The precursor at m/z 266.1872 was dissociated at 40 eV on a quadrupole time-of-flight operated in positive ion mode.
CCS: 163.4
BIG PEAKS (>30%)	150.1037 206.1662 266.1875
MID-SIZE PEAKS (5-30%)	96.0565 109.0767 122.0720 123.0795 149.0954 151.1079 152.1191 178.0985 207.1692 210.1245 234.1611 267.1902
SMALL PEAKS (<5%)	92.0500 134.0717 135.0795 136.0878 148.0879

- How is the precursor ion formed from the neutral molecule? [M+H]+
- Ion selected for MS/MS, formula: C14H24N3O2+
- Assigned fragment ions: 234.1611 C13H20N3O+; 210.1245 C10H16N3O2+; 206.1662 C12H20N3+; 150.1037 C8H12N3+; 122.0720 C6H8N3+
- So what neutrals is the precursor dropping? CH4O (methanol) to 234.1611; C4H8 (butene) to 210.1245
- Write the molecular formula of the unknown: C14H23N3O2
- Unsaturation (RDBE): 5
- Enter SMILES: COC(=O)C1CCc2nnc(CC(C)(C)C)n2CC1
